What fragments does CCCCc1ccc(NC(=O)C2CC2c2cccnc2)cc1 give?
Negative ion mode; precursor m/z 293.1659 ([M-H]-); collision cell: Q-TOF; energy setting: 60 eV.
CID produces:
91.0559	3
92.0500	9
116.0502	100
118.0651	17
144.0450	12
148.1124	8
Collision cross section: 186.8
